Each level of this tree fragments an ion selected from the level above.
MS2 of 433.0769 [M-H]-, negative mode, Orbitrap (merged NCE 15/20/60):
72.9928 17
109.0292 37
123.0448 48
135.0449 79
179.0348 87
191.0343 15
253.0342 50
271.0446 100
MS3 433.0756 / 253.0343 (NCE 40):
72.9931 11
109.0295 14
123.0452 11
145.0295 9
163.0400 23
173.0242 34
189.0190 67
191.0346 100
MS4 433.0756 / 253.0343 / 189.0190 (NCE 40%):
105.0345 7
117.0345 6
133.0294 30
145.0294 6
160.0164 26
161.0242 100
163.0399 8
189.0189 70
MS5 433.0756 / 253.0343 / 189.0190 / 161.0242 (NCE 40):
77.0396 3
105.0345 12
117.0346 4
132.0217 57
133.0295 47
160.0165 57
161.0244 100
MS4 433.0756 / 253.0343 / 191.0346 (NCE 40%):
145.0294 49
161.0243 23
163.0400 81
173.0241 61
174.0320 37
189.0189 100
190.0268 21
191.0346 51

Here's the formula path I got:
C20H17O11-, minus C9H8O4 gives C11H9O7-, minus CH4O3 gives C10H5O4-, minus CO gives C9H5O3-
C20H17O11-, minus C9H8O4 gives C11H9O7-, minus CH2O3 gives C10H7O4-
What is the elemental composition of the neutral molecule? C20H18O11. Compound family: Phenylpropanoids and polyketides > Cinnamic acids and derivatives > Hydroxycinnamic acids and derivatives. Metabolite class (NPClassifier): Shikimates and Phenylpropanoids; Phenylpropanoids (C6-C3); Cinnamic acids and derivatives. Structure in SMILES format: O=C(C=Cc1ccc(O)c(O)c1)OC(C(=O)O)C(O)(Cc1ccc(O)c(O)c1)C(=O)O. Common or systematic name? Fukinolic acid. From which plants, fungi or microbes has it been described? Actaea racemosa, Petasites japonicus, Actaea simplex, Actaea japonica, among others.
